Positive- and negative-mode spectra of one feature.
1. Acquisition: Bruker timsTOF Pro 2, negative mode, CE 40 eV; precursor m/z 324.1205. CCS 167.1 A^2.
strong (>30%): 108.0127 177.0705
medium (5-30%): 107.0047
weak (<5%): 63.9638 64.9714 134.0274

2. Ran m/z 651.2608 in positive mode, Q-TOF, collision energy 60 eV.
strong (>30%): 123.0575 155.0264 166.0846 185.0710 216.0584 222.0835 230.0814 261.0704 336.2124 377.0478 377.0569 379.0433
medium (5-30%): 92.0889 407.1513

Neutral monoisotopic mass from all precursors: 325.1278 from 324.1205 as [M-H]-; 325.1268 from 651.2608 as [2M+H]+.
Question: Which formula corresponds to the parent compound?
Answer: C12H21F2N3O3S
Question: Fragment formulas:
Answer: from the [2M+H]+ precursor, 261.0704 C10H14FN2O3S+
Question: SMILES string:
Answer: CCNS(=O)(=O)C1CCN(C(=O)NCC2(C(F)F)CC2)C1
